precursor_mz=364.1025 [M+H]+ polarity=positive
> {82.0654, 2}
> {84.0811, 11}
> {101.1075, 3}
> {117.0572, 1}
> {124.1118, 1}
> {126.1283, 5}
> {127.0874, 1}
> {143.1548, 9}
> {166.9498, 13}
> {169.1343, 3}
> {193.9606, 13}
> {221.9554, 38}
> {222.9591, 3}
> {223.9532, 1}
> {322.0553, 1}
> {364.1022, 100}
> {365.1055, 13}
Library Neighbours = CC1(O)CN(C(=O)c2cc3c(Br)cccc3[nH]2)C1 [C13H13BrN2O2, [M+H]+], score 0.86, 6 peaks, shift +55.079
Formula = C17H22BrN3O
Precursor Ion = C17H23BrN3O+
Rdbe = 8
Smiles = c1(Br)ccc2cc(C(=O)NC3CN(C(C)C)CC3C)[nH]c2c1
Name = 6-bromo-N-[4-methyl-1-(propan-2-yl)pyrrolidin-3-yl]-1H-indole-2-carboxamide
Instrument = Bruker timsTOF Pro 2
Collision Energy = stepped 20/40/60 eV
Ccs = 185.9
